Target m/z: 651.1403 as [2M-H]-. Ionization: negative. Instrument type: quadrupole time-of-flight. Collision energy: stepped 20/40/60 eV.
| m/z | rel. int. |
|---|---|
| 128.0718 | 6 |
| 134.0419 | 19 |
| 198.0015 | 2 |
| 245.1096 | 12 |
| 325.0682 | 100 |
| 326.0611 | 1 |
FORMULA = C14H15FN2O4S
PRECURSOR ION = C28H29F2N4O8S2-
SMILES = N#Cc1cc(F)ccc1CS(=O)(=O)N1CCCCC1C(=O)O
